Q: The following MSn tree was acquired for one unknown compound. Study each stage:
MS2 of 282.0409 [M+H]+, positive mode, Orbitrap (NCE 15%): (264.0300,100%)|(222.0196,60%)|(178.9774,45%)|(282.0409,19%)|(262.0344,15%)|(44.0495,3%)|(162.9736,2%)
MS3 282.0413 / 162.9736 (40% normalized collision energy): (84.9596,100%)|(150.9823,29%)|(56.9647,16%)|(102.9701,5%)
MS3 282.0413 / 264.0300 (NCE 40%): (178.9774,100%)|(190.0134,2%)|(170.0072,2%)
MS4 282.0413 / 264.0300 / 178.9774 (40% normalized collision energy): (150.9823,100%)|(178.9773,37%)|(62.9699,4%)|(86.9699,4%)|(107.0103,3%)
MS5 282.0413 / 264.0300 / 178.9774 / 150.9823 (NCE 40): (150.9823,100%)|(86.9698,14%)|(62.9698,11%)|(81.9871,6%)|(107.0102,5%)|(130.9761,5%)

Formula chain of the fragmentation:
C10H11F3NO3S+, minus H2O gives C10H9F3NO2S+, minus C4H7NO gives C6H2F3OS+, minus CO gives C5H2F3S+
FORMULA: C10H10F3NO3S
SMILES: CN(CCC(=O)O)C(=O)c1ccsc1C(F)(F)F
